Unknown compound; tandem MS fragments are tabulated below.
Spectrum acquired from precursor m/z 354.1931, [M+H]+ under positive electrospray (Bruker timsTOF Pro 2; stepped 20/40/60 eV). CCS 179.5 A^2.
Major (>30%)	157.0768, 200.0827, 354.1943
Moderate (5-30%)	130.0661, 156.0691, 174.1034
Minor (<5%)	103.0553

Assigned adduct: [M+H]+. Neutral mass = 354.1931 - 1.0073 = 353.1858 Da.
Mass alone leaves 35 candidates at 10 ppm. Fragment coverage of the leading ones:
C10H25FN9O2P +1.5 ppm, 68%
C19H23N5O2 +1.8 ppm, 97%
C17H28N3O3P -2.8 ppm, 57%
C14H24ClN9 +4.3 ppm, 53%
C24H23N3 -9.6 ppm, 53%
Fragment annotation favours C19H23N5O2, with a +1.8 ppm error and RDBE of 11.
Given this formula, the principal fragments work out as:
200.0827 C11H10N3O+, loss of C8H14N2O
174.1034 C10H12N3+, loss of C9H12N2O2
157.0768 C10H9N2+, loss of C9H15N3O2
156.0691 C10H8N2+, loss of C9H16N3O2
The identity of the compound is c1cccc(-n2ccnc2)c1CNC(=O)NCC1CC(=O)N(C2CC2)C1, formula C19H23N5O2.
